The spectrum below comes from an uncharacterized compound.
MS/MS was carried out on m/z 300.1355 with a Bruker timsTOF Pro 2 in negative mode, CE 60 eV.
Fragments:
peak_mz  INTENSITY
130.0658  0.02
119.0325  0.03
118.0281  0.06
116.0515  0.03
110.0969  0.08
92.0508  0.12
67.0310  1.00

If [M-H]- is correct, the neutral compound is 300.1355 + 1.0073 = 301.1428 Da.
30 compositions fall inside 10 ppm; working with C16H19N3O3 (+0.4 ppm; RDBE 9).
Breaking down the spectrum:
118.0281 C7H4NO-, loss of C9H14N2O2
92.0508 C6H6N-, loss of C10H12N2O3
67.0310 C3H3N2-, loss of C13H15NO3
Candidate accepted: CCC(CC)n1nccc1C(=O)Nc1cccc(C(=O)O)c1, C16H19N3O3.
